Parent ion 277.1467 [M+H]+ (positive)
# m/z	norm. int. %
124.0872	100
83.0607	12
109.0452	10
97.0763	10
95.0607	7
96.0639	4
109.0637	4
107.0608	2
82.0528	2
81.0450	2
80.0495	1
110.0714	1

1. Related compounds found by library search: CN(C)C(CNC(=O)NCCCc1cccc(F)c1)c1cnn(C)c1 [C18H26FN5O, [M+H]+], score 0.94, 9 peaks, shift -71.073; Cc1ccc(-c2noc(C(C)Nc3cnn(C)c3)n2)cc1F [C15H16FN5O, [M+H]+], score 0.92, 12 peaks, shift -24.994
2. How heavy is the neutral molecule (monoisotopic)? 276.1386
3. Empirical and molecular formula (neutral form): C14H17FN4O
4. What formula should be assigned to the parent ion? C14H18FN4O+
5. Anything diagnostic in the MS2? 109.0452 = fluorobenzyl
6. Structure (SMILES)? CC(Nc1cnn(C)c1)C(=O)NCc1ccccc1F
7. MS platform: Bruker timsTOF Pro 2
8. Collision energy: 40 eV
9. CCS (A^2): 166.8
